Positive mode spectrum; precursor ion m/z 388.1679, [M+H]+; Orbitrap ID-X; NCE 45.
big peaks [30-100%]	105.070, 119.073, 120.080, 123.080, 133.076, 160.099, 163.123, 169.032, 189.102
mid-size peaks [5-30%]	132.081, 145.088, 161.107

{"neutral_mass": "387.1617", "formula": "C20H25N3O3S", "rdbe": "10", "smiles": "Cc1ccc(C)c(S(=O)(=O)NCC(=O)N2CCN(c3ccccc3)CC2)c1"}
